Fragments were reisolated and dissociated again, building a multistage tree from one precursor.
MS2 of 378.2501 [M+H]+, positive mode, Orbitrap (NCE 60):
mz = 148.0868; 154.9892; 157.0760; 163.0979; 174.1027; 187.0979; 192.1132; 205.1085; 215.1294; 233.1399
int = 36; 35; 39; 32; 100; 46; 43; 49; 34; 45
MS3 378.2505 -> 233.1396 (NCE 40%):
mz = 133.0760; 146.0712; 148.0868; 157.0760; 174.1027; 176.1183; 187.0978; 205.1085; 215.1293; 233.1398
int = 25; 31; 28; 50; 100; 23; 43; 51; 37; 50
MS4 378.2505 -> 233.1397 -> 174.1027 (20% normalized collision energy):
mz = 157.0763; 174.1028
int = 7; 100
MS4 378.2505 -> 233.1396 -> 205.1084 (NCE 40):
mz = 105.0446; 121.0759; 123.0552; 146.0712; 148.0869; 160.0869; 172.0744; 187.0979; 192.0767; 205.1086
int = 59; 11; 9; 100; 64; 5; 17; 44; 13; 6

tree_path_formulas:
C19H32N5O3+ -(C7H15NO2)-> C12H17N4O+ -(C2H5NO)-> C10H12N3+
C19H32N5O3+ -(C7H15NO2)-> C12H17N4O+ -(C2H4)-> C10H13N4O+
Anyone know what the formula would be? C19H31N5O3
Best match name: 4-[(3R)-3-{[(4-methoxyoxan-4-yl)methyl]amino}pyrrolidin-1-yl]-N,5,6-trimethylpyrimidine-2-carboxamide
Elucidated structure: CNC(=O)c1nc(C)c(C)c(N2CCC(NCC3(OC)CCOCC3)C2)n1
